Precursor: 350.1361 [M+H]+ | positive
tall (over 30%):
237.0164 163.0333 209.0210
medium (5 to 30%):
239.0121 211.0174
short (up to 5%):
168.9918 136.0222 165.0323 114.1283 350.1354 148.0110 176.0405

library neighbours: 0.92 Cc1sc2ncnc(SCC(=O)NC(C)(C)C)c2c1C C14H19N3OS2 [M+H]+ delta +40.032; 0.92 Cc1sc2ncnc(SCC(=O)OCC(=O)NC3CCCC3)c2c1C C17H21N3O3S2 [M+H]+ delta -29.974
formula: C17H23N3OS2
smiles: Cc1sc2ncnc(SCC(=O)N(C)C3CCCCC3)c2c1C
name: N-cyclohexyl-2-({5,6-dimethylthieno[2,3-d]pyrimidin-4-yl}sulfanyl)-N-methylacetamide
instrument: Bruker timsTOF Pro 2
collision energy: stepped 20/40/60 eV
ccs: 185.2
